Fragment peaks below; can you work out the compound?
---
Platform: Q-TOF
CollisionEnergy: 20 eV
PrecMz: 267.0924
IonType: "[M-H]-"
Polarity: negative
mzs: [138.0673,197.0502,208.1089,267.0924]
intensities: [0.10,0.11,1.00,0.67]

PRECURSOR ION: C11H15N4O2S-
FRAGMENTS: 197.0502 C7H9N4OS-
FORMULA: C11H16N4O2S
GROUPS: amide; pyrrolidine
SMILES: CC(C)C(=O)N1CCCC1C(=O)Nc1nncs1
NAME: 1-(2-methylpropanoyl)-N-(1,3,4-thiadiazol-2-yl)pyrrolidine-2-carboxamide
